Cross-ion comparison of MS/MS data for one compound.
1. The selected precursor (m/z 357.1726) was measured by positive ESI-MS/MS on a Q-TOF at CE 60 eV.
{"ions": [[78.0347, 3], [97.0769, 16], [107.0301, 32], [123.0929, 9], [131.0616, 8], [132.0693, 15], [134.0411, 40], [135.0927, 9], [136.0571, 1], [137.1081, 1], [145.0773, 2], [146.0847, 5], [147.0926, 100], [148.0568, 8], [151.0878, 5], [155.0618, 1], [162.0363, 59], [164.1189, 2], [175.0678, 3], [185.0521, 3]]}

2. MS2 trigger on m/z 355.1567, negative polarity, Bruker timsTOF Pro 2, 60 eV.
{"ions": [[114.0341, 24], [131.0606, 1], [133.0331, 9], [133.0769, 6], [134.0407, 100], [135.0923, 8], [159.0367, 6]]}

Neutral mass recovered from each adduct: 356.1653 from 357.1726 as [M+H]+, 356.1640 from 355.1567 as [M-H]-.
What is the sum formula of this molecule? C19H21FN4O2. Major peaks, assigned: from the [M-H]- precursor, 159.0367 C9H4FN2-, 135.0923 C8H11N2-, 134.0407 C8H5FN-, 133.0331 C8H4FN-, 114.0341 C8H4N-. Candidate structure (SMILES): C(=O)(c1cc2c(F)cccc2[nH]1)N1CC(OC)CC1c1nc(C)c(C)[nH]1.
